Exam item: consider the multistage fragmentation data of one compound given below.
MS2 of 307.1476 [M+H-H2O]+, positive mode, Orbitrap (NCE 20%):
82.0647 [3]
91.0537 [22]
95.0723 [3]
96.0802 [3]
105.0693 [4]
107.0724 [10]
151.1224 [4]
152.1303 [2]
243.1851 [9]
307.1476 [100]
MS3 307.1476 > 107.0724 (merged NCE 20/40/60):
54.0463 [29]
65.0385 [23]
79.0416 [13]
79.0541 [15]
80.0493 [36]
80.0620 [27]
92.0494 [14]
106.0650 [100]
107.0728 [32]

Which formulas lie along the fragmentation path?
C16H23N2O2S+ -(C9H14NO2S)-> C7H9N+
Q: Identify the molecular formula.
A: C16H24N2O3S
Q: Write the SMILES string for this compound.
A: O=S(=O)(Cc1ccccc1)N1CCN(CC(O)C2CC2)CC1
Q: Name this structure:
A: 1-cyclopropyl-2-(4-phenylmethanesulfonylpiperazin-1-yl)ethan-1-ol
